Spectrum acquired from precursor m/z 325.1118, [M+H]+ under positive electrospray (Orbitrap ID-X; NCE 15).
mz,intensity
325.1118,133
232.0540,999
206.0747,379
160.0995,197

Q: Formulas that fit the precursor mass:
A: C17H16N4OS (+0.1 ppm), C9H17F5N4OS (+0.6 ppm), C12H16F4N4S (+4.1 ppm), C19H17ClN2O (+4.9 ppm); 32 CHNOPSFCl formulas within 5 ppm
Q: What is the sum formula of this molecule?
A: C17H16N4OS
Q: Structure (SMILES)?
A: O=C(NCCc1csc(-c2ccccn2)n1)Nc1ccccc1
